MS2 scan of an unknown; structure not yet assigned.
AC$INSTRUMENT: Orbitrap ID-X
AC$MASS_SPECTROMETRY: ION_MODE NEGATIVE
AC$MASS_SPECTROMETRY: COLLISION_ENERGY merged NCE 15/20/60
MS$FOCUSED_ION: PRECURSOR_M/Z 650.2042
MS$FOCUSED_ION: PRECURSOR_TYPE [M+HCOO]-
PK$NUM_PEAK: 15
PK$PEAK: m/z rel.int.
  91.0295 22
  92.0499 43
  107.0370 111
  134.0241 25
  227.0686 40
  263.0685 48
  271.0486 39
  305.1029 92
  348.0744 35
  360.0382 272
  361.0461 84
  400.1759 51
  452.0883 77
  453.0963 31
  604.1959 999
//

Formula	C32H27F4N5O3
Smiles	CCOc1ccc(-n2c(C(C)N(Cc3cccnc3)C(=O)Cc3ccc(F)c(C(F)(F)F)c3)nc3ncccc3c2=O)cc1
